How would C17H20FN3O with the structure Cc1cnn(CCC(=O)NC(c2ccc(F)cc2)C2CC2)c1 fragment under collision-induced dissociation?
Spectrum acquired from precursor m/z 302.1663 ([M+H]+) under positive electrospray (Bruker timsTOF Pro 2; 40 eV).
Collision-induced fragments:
Tall (>30%): m/z 109.045 [C7H6F+]; 149.077 [C10H10F+]
Medium (5-30%): m/z 129.070 [C10H9+]; 134.053 [C9H7F+]; 147.061 [C10H8F+]; 83.061 [C4H7N2+]
Short (<5%): m/z 121.045 [C8H6F+]; 128.062
CCS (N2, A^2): 176.8
